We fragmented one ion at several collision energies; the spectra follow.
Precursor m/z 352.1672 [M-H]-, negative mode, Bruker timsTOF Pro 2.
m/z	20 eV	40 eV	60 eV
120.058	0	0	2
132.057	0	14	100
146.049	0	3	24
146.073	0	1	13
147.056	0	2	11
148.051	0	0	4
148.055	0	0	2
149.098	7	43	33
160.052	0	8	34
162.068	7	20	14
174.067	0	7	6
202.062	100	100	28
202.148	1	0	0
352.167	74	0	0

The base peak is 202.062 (C10H8N3O2-) when the collision energy is low and 132.057 (C7H6N3-) when it is high.
Fragments: 202.062 C10H8N3O2-, 162.068 C8H8N3O-, 160.052 C8H6N3O-, 149.098 C10H13O-, 147.056 C8H7N2O-, 146.073 C8H8N3-, 146.049 C8H6N2O-, 132.057 C7H6N3-
Formula: C20H23N3O3
Smiles: CCC(C)c1ccccc1OCC(=O)N1CC(=O)Nc2c(C)ccnc21
